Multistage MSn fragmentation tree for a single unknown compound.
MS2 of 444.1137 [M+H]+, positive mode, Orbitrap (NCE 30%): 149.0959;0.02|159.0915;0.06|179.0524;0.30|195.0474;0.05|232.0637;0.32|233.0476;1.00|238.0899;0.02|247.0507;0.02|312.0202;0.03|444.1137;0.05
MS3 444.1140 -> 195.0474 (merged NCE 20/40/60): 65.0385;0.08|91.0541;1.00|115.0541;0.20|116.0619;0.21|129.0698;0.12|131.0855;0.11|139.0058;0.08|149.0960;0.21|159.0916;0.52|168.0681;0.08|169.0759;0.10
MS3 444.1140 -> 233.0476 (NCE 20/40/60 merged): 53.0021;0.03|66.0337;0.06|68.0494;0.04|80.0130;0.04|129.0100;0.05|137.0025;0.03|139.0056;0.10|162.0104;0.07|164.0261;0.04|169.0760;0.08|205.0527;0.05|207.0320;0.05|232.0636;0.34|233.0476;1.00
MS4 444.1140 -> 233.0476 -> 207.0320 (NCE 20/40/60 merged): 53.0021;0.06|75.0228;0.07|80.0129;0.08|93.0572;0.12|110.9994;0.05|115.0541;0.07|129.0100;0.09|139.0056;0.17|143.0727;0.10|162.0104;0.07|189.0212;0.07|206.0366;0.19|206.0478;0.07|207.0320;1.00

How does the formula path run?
C22H23ClN3O3S+ -(C12H12ClN3O)-> C10H11O2S+
C22H23ClN3O3S+ -(C10H13NO2S)-> C12H10ClN2O+ -(C2H2)-> C10H8ClN2O+
1. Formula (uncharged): C22H22ClN3O3S
2. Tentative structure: O=c1ccc(-c2ccc(Cl)cc2)nn1CCNS(=O)(=O)c1ccc2c(c1)CCCC2
